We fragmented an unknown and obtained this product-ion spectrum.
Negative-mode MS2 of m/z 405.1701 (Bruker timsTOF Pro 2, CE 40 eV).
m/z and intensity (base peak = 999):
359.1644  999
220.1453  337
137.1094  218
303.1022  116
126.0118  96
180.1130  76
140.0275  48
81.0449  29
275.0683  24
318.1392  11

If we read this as [M+HCOO]-, the neutral should be 405.1701 - 44.9982 = 360.1719 Da.
Accurate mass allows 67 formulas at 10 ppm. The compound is C19H25ClN4O (+0.6 ppm, 9 rings plus double bonds).
Sub-formulas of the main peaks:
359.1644 C19H24ClN4O-, loss of formic acid from the adduct (CH2O2)
303.1022 C15H16ClN4O-, loss of C5H10O2
220.1453 C12H18N3O-, loss of C8H8ClNO2
137.1094 C8H13N2-, loss of C12H13ClN2O3
126.0118 C6H5ClN-, loss of C14H21N3O3
The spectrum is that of 1-tert-butyl-N-[1-(4-chlorophenyl)pyrrolidin-3-yl]-3-methyl-1H-pyrazole-4-carboxamide, C19H25ClN4O, SMILES Cc1nn(C(C)(C)C)cc1C(=O)NC1CCN(c2ccc(Cl)cc2)C1.
